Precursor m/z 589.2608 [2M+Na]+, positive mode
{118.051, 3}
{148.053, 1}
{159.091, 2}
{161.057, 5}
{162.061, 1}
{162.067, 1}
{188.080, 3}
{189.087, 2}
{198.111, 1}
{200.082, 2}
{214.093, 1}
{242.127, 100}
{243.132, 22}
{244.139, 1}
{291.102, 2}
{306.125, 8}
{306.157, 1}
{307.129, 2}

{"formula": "C13H21N3O2S", "groups": "amide, pyrazole", "name": "1-ethyl-N-(3-methanesulfinylcyclohexyl)-1H-pyrazole-3-carboxamide", "smiles": "CCn1ccc(C(=O)NC2CCCC(S(C)=O)C2)n1", "instrument": "Bruker timsTOF Pro 2", "collision_energy": "60 eV", "ccs": "244.1"}
